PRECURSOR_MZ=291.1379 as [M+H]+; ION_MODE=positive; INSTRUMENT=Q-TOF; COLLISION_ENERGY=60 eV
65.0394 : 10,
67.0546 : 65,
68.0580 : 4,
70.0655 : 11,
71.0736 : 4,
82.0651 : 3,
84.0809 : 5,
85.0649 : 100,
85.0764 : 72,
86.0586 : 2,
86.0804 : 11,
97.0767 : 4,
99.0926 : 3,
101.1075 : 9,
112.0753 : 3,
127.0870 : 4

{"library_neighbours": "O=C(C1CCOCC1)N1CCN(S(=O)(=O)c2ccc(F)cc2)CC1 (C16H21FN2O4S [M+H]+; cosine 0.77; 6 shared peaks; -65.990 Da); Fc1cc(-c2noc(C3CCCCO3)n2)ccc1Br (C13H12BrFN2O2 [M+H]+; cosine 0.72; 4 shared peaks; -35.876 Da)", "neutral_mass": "290.1300", "formula": "C12H22N2O4S", "smiles": "CC1CN(C(=O)C2CCCCO2)CCN1S(C)(=O)=O"}
